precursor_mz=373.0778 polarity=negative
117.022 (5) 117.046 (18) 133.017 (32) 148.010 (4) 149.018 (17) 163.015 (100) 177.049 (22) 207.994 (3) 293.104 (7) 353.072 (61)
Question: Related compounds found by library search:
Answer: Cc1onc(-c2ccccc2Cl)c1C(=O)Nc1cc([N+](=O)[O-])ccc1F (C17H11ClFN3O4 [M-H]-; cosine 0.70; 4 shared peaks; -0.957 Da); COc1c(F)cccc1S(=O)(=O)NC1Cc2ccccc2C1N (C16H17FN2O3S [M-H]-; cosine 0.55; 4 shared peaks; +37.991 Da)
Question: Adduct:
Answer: [M-H]-
Question: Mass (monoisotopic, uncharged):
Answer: 374.0849
Question: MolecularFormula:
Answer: C17H15FN4O3S
Question: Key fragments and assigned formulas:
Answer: 353.072 C17H13N4O3S-; 207.994 C8H4N2O3S-; 177.049 C9H9N2S-; 163.015 C7H3N2O3-; 149.018 C7H5N2S-; 117.046 C7H5N2-
Question: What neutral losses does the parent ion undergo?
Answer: FH (hydrogen fluoride) to 353.072
Question: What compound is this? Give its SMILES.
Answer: CCn1c(SCC(=O)Nc2cc([N+](=O)[O-])ccc2F)nc2ccccc21
Question: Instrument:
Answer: Bruker timsTOF Pro 2
Question: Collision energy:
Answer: 20/40/60 eV combined
Question: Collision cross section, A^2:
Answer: 187.5
